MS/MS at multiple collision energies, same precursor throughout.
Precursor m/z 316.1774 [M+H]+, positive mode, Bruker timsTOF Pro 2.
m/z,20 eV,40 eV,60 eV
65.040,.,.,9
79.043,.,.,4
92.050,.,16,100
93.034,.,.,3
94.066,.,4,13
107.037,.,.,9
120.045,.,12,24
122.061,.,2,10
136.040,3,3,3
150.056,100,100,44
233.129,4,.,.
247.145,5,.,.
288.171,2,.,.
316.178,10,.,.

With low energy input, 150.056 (C8H8NO2+) is the prominent product ion; with high energy input, 92.050 (C6H6N+) is.
FRAGMENTS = 150.056 C8H8NO2+; 120.045 C7H6NO+; 94.066 C6H8N+; 92.050 C6H6N+
FORMULA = C16H21N5O2
SMILES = COc1nc(C)ccc1C(=O)N1CCCC(Cn2ccnn2)C1
